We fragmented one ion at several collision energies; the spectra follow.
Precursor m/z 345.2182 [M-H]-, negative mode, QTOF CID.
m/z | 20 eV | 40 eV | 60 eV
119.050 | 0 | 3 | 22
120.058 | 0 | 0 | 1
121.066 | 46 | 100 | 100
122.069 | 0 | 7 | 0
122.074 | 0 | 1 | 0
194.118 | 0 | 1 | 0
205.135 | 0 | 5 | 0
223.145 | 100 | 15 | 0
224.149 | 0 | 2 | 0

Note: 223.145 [C12H19N2O2-] is the top peak at low CE, replaced by 121.066 [C8H9O-] once the energy is high.
1. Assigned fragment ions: 223.145 C12H19N2O2-, 121.066 C8H9O-, 119.050 C8H7O-
2. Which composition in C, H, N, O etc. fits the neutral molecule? C20H30N2O3
3. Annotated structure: Cc1ccc(OCCC(=O)NC2(C(N)=O)CCC(C)(C)CC2)cc1C
